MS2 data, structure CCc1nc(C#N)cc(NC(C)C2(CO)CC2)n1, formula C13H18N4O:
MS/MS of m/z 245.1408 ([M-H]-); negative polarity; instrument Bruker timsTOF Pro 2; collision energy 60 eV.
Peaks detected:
65.014 [25]  90.009 [6]  93.045 [4]  105.034 [7]  117.021 [4](C5HN4-)  118.040 [9](C6H4N3-)  120.057 [2](C6H6N3-)  131.049 [5]  132.043 [39]  146.072 [29](C8H8N3-)  147.068 [100](C7H7N4-)  157.052 [3](C8H5N4-)  170.058 [4]  171.067 [6](C9H7N4-)  199.098 [3](C11H11N4-)
